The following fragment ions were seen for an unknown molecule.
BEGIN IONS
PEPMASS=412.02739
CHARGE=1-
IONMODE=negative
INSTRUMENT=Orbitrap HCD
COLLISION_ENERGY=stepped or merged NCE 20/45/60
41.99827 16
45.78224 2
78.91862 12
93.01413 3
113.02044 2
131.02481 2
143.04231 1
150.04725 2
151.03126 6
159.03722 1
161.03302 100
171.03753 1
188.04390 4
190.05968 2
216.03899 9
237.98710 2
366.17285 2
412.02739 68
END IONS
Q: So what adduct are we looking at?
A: [M-H]-
Q: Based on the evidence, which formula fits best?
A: C17H15BrF3N3O
Q: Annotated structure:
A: n1[nH]c2c(c1C(F)(F)F)CN(C(=O)C1(c3ccc(Br)cc3)CC1)CC2
